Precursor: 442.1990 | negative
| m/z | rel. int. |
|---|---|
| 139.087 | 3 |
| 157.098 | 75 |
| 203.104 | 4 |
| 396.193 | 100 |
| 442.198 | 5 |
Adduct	[M+HCOO]-
Formula	C22H27N3O4
Neutral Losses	CH2O2 (formic acid from the adduct) to 396.193
Rdbe	11
Groups	amide, alcohol, methoxy, urea, benzene ring, pyrrolidine
Smiles	CNC(=O)CC1CN(C(=O)NCc2ccc(-c3cccc(OC)c3)cc2)CC1O
Instrument	Bruker timsTOF Pro 2
Collision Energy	20 eV
Ccs	224.2
